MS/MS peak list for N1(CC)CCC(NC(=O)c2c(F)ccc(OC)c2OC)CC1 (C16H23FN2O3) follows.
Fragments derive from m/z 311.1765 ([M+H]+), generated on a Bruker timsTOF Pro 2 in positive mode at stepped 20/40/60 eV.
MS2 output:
311.1768 100, 183.0459 65, 168.0221 16, 140.0275 29, 139.0197 23, 138.0120 4, 112.1127 50, 84.0814 8
CCS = 170.0
